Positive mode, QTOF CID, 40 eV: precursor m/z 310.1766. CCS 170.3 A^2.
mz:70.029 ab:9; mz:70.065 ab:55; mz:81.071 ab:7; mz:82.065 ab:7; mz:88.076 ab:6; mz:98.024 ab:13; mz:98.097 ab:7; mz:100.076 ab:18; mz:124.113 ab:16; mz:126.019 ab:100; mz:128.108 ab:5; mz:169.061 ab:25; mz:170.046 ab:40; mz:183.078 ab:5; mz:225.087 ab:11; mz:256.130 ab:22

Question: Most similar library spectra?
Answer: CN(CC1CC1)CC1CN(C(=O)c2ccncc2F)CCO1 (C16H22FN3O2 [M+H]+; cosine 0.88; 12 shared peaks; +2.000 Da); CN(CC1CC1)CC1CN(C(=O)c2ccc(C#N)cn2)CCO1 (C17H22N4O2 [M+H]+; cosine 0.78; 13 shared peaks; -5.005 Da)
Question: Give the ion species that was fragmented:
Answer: [M+H]+
Question: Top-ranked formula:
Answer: C15H23N3O4
Question: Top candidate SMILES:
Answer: o1nc(OC)cc1C(=O)N1CCOC(CN(C)CC2CC2)C1
Question: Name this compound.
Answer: (cyclopropylmethyl)({[4-(3-methoxy-1,2-oxazole-5-carbonyl)morpholin-2-yl]methyl})methylamine
